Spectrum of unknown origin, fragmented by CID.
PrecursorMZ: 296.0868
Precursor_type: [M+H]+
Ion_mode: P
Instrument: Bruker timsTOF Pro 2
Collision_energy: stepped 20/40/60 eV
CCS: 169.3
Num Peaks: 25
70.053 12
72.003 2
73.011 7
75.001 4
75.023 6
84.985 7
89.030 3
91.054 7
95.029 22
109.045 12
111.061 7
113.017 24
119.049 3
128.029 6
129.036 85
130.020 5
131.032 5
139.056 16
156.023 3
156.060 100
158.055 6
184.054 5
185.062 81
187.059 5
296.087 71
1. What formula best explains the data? C13H14FN3O2S
2. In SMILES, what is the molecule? CCc1nnc(NC(=O)C(C)Oc2ccc(F)cc2)s1
